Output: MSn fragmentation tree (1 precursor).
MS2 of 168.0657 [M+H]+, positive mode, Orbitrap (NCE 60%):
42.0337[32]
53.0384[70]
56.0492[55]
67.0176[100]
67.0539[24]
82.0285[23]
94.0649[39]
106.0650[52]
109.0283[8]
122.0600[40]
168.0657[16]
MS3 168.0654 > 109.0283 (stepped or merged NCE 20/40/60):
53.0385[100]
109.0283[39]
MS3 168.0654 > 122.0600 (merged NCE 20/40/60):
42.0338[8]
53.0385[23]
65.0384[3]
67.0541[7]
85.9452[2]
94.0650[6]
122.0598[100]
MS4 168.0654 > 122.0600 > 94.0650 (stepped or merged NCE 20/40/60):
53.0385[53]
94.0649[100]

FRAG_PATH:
C8H10NO3+ -(C2H5NO)-> C6H5O2+
C8H10NO3+ -(CH2O2)-> C7H8NO+ -(CO)-> C6H8N+
{"formula": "C8H9NO3", "smiles": "Cc1cc(=O)c(C(=O)O)cn1C"}
